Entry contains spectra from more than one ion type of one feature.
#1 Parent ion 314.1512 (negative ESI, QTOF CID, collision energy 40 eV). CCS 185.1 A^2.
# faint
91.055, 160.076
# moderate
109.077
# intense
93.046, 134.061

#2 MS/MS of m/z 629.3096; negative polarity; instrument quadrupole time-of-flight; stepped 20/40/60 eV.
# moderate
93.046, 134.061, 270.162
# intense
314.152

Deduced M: 315.1585 from 314.1512 as [M-H]-; 315.1584 from 629.3096 as [2M-H]-.
formula: C17H21N3O3
fragments: from the [2M-H]- precursor, 314.152 C17H20N3O3-, 270.162 C16H20N3O-, 134.061 C8H8NO-, 93.046 C5H5N2-
smiles: Cc1cc(C(=O)O)cc(C(=O)NC(C)c2cnn(C(C)C)c2)c1
